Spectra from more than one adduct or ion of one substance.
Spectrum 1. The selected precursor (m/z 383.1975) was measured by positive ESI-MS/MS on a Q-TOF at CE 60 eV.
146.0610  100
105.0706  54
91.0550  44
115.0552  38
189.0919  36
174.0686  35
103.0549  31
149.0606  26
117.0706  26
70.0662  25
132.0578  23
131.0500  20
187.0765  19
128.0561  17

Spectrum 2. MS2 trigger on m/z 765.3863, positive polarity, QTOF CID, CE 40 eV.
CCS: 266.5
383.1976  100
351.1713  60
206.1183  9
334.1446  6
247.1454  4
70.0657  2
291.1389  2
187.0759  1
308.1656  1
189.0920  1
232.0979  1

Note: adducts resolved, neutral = 382.1902 from 383.1975 as [M+H]+, 382.1895 from 765.3863 as [2M+H]+.
Formula: C22H26N2O4
Fragments: from the [M+H]+ precursor, 189.0919 C12H13O2+; 146.0610 C9H8NO+; 115.0552 C9H7+; 105.0706 C8H9+; 91.0550 C7H7+
Smiles: C(OC)c1cccc(CNC(=O)N2CCCC2c2cccc3c2OCCO3)c1
